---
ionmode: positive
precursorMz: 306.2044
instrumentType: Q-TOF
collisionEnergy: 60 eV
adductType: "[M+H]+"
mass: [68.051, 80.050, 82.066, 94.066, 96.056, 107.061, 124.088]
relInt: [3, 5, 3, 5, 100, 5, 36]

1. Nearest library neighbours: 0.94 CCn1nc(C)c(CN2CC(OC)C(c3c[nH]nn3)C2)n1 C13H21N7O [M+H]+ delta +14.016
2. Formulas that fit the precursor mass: C14H23N7O (+2.3 ppm), C12H28N5O2P (-3.1 ppm), C16H29F2NS (-5.7 ppm), C16H32ClNS (+8.9 ppm); 13 CHNOPSFCl formulas within 10 ppm
3. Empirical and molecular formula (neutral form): C14H23N7O
4. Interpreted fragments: 124.088 C6H10N3+, 107.061 C6H7N2+, 96.056 C4H6N3+
5. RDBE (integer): 7
6. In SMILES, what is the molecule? CCn1nc(C)c(CN2CC(OC)C(c3cn(C)nn3)C2)n1
